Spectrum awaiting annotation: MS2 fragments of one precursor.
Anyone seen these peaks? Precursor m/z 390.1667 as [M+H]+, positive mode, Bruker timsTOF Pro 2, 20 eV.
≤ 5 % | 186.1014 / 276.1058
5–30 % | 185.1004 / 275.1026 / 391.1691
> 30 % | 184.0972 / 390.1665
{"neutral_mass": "389.1587", "precursor_ion": "C19H24N3O6+", "fragments": "275.1026 C14H15N2O4+; 184.0972 C9H14NO3+", "formula": "C19H23N3O6", "rdbe": "10", "groups": "carboxylic acid; amide; methoxy; benzene ring; pyrrolidine; pyrimidine", "smiles": "COc1cc2ncn(CCCC(=O)N3CCCC3C(=O)O)c(=O)c2cc1OC", "name": "1-[4-(6,7-dimethoxy-4-oxo-3,4-dihydroquinazolin-3-yl)butanoyl]pyrrolidine-2-carboxylic acid"}
